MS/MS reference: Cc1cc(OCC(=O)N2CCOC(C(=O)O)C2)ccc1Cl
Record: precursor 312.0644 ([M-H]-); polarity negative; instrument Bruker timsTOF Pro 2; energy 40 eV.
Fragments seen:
130.051 / 43
141.011 / 100
166.043 / 29
Collision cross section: 178.4
